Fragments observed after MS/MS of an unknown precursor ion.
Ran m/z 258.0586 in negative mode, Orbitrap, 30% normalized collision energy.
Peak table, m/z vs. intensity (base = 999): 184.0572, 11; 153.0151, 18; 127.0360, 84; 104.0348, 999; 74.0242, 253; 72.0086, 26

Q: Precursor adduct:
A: [M-H]-
Q: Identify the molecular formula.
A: C11H11F2NO4
Q: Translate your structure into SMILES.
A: C(CO)(NC(=O)Cc1ccc(F)c(F)c1)C(=O)O
